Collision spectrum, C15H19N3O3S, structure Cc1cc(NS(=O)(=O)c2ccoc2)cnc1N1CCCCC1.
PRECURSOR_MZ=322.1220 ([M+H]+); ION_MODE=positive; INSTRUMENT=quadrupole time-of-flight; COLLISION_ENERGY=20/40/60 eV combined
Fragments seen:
107.059:3[C6H7N2+] 121.077:6[C7H9N2+] 122.077:6 135.088:7 148.088:25[C8H10N3+] 149.097:5 162.106:4 164.132:13[C10H16N2+] 190.134:3[C11H16N3+] 191.143:30 320.108:3 322.124:100[C15H20N3O3S+]
CCS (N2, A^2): 177.1
